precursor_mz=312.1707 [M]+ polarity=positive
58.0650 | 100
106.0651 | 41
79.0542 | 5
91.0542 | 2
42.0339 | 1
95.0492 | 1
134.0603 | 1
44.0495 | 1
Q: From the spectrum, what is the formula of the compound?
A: C18H22N3O2+
Q: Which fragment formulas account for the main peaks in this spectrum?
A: 106.0651 C7H8N+; 79.0542 C6H7+; 58.0650 C3H8N+
Q: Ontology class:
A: Organic acids and derivatives > Carboxylic acids and derivatives > Amino acids, peptides, and analogues
Q: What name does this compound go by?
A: Carcainium
Q: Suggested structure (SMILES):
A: C[N+](C)(CC(=O)Nc1ccccc1)CC(=O)Nc1ccccc1
Q: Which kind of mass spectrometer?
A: Orbitrap ID-X
Q: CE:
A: NCE 60
